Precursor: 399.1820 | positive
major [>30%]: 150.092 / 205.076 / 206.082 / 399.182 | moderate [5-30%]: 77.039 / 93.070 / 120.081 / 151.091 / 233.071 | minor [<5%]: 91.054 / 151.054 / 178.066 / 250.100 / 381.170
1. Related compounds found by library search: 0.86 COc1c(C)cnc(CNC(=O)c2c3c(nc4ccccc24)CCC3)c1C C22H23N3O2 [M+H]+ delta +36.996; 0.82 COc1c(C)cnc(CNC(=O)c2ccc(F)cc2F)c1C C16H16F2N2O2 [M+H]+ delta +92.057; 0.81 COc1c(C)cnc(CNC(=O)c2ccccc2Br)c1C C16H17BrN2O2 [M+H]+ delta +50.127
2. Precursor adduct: [M+H]+
3. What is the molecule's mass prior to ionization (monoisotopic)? 398.1743
4. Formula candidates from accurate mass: C9H23F5N10S (-0.2 ppm), C24H22N4O2 (+1.1 ppm), C16H32ClN2O5P (+2.5 ppm); 104 CHNOPSFCl formulas within 10 ppm
5. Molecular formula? C24H22N4O2
6. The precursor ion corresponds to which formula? C24H23N4O2+
7. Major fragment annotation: 205.076 C14H9N2+, 150.092 C9H12NO+, 120.081 C8H10N+
8. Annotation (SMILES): COc1c(C)cnc(CNC(=O)c2cc(-c3ccncc3)nc3ccccc23)c1C
9. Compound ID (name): N-[(4-methoxy-3,5-dimethylpyridin-2-yl)methyl]-2-(pyridin-4-yl)quinoline-4-carboxamide
10. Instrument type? Bruker timsTOF Pro 2
11. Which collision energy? 20/40/60 eV combined
12. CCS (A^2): 207.9
